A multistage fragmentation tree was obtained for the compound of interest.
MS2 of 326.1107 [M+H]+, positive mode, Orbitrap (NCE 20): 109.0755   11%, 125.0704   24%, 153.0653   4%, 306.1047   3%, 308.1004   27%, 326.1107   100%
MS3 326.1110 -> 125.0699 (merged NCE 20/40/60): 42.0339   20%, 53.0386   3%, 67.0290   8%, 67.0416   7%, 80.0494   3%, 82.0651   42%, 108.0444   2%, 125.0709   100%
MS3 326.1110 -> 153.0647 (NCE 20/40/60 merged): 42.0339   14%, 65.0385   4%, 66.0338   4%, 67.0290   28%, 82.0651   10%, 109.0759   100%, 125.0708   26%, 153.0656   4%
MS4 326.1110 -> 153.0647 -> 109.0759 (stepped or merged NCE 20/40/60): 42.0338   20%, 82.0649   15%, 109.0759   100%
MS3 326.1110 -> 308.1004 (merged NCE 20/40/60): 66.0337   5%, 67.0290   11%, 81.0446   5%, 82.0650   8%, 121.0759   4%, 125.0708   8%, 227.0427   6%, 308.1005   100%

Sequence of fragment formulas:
C15H15F3N3O2+ -(H2O)-> C15H13F3N3O+
1. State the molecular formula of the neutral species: C15H14F3N3O2
2. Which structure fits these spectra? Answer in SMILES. COc1ccc(C(F)(F)F)cc1NC(=O)c1nc(C)cc(C)n1
3. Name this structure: N-[2-Methoxy-5-(trifluoromethyl)phenyl]-4,6-dimethylpyrimidine-2-carboxamide
